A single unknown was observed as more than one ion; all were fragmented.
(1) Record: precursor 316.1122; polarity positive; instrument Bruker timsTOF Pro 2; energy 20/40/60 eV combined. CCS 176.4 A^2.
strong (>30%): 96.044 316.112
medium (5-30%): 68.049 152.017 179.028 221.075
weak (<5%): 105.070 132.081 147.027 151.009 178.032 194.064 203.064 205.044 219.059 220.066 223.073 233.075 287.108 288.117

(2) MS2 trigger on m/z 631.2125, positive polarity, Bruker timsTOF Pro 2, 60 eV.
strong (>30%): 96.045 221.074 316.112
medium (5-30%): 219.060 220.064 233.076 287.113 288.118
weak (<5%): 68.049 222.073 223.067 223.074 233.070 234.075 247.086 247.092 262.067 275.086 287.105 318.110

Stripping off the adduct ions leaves 315.1049 from 316.1122 as [M+H]+, 315.1026 from 631.2125 as [2M+H]+.
Question: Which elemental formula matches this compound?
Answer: C16H17N3O2S
Question: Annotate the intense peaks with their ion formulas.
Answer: from the [2M+H]+ precursor, 316.112 C16H18N3O2S+, 233.076 C12H13N2OS+, 221.074 C11H13N2OS+, 219.060 C11H11N2OS+, 96.045 C5H6NO+
Question: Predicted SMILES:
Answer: c12c(sc3ncn(Cc4cc(C)no4)c(=O)c13)CC(C)CC2
